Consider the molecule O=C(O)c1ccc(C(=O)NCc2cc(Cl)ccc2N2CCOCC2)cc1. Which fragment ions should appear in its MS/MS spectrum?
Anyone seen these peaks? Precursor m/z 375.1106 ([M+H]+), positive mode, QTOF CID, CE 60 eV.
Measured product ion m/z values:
117.058 984 C8H7N+
121.029 406 C7H5O2+
125.016 266 C7H6Cl+
130.066 243 C9H8N+
131.073 282 C9H9N+
144.081 489 C10H10N+
145.089 295 C10H11N+
146.096 178 C10H12N+
149.024 733 C8H5O3+
152.027 999 C8H7ClN+
154.042 637 C8H9ClN+
166.042 187 C9H9ClN+
167.050 156
180.058 276 C10H11ClN+
182.074 509 C10H13ClN+
210.069 169 C11H13ClNO+
